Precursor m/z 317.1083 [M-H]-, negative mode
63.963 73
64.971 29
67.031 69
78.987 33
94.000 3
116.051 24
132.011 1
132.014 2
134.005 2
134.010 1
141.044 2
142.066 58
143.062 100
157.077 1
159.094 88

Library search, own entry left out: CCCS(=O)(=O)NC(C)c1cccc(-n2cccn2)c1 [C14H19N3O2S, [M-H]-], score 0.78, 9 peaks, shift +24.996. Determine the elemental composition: C15H18N4O2S. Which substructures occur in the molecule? nitrile, sulfonamide, benzene ring, pyrazole. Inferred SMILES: CC(NS(=O)(=O)CCCC#N)c1cccc(-n2cccn2)c1. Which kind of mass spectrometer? Bruker timsTOF Pro 2. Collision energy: 60 eV. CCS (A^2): 176.1.
